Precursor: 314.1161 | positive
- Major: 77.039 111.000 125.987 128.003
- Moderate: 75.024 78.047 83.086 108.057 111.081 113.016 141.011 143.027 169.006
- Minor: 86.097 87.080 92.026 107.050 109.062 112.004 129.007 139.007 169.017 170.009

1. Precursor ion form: [M+H]+
2. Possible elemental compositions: C15H20ClNO4 (+2.4 ppm), C13H19N3O4S (-2.6 ppm), C10H17F6NO3 (-7.8 ppm); 44 CHNOPSFCl formulas within 10 ppm
3. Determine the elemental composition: C15H20ClNO4
4. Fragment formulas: 169.006 C8H6ClO2+; 141.011 C7H6ClO+; 128.003 C6H5ClO+; 125.987 C6H3ClO+; 113.016 C6H6Cl+; 111.000 C6H4Cl+; 78.047 C6H6+; 77.039 C6H5+
5. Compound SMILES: COc1cc(C(=O)NC(C)(CC(=O)O)C(C)C)ccc1Cl
6. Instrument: Bruker timsTOF Pro 2
7. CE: 60 eV
8. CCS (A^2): 173.6
